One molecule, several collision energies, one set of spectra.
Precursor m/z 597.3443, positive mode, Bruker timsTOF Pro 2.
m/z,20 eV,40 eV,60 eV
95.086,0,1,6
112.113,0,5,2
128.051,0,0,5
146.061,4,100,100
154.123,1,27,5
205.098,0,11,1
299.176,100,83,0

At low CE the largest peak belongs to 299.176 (C18H23N2O2+); by high CE, 146.061 (C9H8NO+) is largest.
{"adduct": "[2M+H]+", "fragments": "299.176 C18H23N2O2+, 205.098 C11H13N2O2+, 154.123 C9H16NO+, 146.061 C9H8NO+", "formula": "C18H22N2O2", "smiles": "O=C1CC(CC(=O)NC2CC3(CCC3)C2)c2ccccc2N1", "name": "2-(2-oxo-1,2,3,4-tetrahydroquinolin-4-yl)-N-{spiro[3.3]heptan-2-yl}acetamide"}
